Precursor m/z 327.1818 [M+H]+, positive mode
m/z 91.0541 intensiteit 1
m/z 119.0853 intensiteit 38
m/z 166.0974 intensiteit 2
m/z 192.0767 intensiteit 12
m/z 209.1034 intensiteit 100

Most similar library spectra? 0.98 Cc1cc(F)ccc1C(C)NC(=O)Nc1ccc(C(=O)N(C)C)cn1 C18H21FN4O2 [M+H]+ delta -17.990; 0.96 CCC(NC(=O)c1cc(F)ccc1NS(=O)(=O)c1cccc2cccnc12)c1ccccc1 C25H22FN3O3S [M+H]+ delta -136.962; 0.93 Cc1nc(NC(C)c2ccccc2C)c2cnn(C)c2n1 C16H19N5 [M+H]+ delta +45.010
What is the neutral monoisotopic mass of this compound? 326.1743
State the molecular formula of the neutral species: C18H22N4O2
Which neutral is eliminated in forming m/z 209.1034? C9H10
Predicted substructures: amide; urea; benzene ring; pyridine
Canonical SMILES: CN(C)C(=O)c1ccnc(NC(=O)NC(C)(C)c2ccccc2)c1
Instrument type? Orbitrap ID-X
CE: NCE 20
